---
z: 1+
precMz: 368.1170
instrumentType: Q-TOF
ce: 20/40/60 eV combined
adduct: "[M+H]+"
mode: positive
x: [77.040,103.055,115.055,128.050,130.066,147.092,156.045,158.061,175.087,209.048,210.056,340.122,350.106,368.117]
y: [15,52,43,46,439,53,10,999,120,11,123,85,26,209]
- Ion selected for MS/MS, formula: C20H19ClN3O2+
- Exercise: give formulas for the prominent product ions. 340.122 C19H19ClN3O+, 210.056 C13H8NO2+, 175.087 C10H11N2O+, 158.061 C10H8NO+, 147.092 C9H11N2+, 130.066 C9H8N+, 128.050 C9H6N+
- Annotation, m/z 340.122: C19H19ClN3O+
- Losses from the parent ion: CO (carbon monoxide) to 340.122
- Elemental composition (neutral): C20H18ClN3O2
- SMILES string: O=C1NCCN(Cc2cc3ccccc3[nH]c2=O)C1c1ccccc1Cl
